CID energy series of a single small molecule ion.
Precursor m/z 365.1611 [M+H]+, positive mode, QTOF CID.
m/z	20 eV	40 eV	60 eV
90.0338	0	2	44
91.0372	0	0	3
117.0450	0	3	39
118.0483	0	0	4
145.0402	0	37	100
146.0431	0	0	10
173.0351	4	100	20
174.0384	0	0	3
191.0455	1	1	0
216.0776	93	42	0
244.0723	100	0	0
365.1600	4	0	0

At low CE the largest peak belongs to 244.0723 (C12H10N3O3+); by high CE, 145.0402 (C8H5N2O+) is largest.
FORMULA: C20H20N4O3
SMILES: O=C(c1n[nH]c(=O)c2ccccc12)N(C)CC(=O)Nc1cc(C)ccc1C
